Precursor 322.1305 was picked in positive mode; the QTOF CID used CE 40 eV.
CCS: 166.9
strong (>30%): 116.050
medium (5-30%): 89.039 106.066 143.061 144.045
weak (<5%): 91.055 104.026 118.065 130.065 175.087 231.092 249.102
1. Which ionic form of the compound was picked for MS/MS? [M+H]+
2. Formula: C17H15N5O2
3. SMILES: NC(=O)Cc1ccc(NC(=O)c2ccccc2-n2ccnn2)cc1
